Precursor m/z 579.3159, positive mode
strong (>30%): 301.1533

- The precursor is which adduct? [2M+H]+
- Formula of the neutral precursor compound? C14H19N5O2
- Which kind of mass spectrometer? Bruker timsTOF Pro 2
- Energy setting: 40 eV
- Collision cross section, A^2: 248.7
